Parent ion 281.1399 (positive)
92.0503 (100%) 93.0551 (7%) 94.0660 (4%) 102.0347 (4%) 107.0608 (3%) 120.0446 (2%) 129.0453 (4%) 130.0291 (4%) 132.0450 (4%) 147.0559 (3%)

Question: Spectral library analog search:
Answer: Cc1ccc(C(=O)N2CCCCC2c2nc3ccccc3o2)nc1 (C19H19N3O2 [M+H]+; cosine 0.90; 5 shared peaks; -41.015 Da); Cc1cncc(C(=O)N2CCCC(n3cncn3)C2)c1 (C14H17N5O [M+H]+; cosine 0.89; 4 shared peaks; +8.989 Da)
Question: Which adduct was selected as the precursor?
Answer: [M+H]+
Question: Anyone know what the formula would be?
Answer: C16H16N4O
Question: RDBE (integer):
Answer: 11
Question: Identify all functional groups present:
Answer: tertiary amine; benzene ring; pyridine; pyrimidine
Question: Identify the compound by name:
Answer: 2-({methyl[(pyridin-3-yl)methyl]amino}methyl)-3,4-dihydroquinazolin-4-one
Question: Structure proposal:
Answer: CN(Cc1cccnc1)Cc1nc2ccccc2c(=O)[nH]1
Question: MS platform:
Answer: Bruker timsTOF Pro 2
Question: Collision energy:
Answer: 60 eV
Question: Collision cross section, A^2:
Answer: 161.0
